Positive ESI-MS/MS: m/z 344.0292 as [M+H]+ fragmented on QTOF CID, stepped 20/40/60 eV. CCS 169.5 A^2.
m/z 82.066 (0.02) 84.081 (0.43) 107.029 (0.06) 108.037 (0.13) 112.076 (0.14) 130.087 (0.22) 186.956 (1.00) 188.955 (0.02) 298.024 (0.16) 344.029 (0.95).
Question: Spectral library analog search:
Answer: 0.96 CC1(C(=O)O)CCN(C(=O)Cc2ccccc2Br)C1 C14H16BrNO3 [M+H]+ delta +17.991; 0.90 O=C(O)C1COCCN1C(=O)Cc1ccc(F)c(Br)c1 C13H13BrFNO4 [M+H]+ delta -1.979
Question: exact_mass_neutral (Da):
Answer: 343.0219
Question: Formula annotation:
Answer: C14H15BrFNO3
Question: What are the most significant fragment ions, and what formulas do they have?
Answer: 298.024 C13H14BrFNO+; 186.956 C7H5BrF+; 130.087 C6H12NO2+; 112.076 C6H10NO+; 108.037 C7H5F+; 107.029 C7H4F+; 84.081 C5H10N+
Question: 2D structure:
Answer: CC1(C(=O)O)CCN(C(=O)Cc2ccc(F)c(Br)c2)C1
